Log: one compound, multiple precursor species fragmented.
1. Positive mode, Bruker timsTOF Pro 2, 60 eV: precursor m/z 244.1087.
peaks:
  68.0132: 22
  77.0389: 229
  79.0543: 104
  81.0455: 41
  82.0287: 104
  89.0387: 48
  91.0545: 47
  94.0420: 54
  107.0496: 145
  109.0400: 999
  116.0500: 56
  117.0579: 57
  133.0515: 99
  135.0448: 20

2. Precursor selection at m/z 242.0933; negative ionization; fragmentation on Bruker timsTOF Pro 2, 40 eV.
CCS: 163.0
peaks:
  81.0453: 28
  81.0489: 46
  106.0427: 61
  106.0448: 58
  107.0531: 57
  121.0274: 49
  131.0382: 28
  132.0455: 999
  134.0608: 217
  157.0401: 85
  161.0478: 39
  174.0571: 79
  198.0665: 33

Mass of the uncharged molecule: 243.1014 from 244.1087 as [M+H]+; 243.1006 from 242.0933 as [M-H]-.
formula: C13H13N3O2
fragments: from the [M+H]+ precursor, 133.0515 C8H7NO+, 109.0400 C5H5N2O+, 107.0496 C7H7O+, 79.0543 C6H7+, 77.0389 C6H5+
smiles: Cn1cc(C(=O)N2Cc3ccc(O)cc3C2)cn1
